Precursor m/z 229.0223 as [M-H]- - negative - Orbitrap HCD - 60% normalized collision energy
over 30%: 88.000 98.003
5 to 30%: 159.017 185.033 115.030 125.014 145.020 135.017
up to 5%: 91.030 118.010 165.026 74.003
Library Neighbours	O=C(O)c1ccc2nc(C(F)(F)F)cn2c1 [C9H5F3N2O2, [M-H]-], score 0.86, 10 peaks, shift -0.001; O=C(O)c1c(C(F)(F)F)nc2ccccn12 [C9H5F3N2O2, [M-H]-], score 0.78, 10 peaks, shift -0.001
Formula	C9H5F3N2O2
Groups	carboxylic acid, pyridine, imidazole, trifluoromethyl
Smiles	c1cn2cc(C(F)(F)F)nc2cc1C(=O)O
